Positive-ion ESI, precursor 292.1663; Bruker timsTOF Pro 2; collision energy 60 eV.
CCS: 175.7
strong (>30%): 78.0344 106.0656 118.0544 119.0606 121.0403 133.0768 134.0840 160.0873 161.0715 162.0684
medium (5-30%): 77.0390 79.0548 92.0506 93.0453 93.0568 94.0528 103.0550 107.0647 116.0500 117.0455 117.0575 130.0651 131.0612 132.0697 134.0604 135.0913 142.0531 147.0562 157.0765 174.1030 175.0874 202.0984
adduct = [M+H]+
neutral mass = 291.1583
formula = C15H21N3O3
precursor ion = C15H22N3O3+
groups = ester, amide, methoxy, pyridine
name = methyl 2-{[6-(cyclopropylamino)pyridin-3-yl]formamido}-2-methylbutanoate
smiles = CCC(C)(NC(=O)c1ccc(NC2CC2)nc1)C(=O)OC
